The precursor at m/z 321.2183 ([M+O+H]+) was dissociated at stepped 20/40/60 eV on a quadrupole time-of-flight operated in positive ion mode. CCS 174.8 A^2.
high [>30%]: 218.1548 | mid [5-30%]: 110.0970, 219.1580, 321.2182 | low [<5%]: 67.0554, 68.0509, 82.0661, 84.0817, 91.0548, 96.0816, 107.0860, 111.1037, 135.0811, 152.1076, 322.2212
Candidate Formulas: C11H28N8S (+1.1 ppm), C18H28N2O2 (+3.4 ppm), C15H32N2O2S (-7.7 ppm), C13H26F2N6 (-8.5 ppm); 10 CHNOPSFCl formulas within 10 ppm
Formula: C18H28N2O2
Smiles: Cc1cccc(OCCNC2CCCC2N2CCC(O)C2)c1
Name: 1-[(1S,2R)-2-{[2-(3-methylphenoxy)ethyl]amino}cyclopentyl]pyrrolidin-3-ol
